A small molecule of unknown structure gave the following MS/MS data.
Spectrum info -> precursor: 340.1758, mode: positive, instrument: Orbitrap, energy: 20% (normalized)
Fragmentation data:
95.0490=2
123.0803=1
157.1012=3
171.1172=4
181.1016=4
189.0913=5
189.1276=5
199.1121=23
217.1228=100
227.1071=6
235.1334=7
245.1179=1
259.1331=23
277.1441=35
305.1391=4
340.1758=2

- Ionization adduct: [M+NH4]+
- Best-fit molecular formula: C17H22O6
- Inferred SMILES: C=C1CCC2C(OC(=O)C2(O)COC(C)=O)C2C(=C)C(O)CC12
- Title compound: Solstitialin A 13-acetate
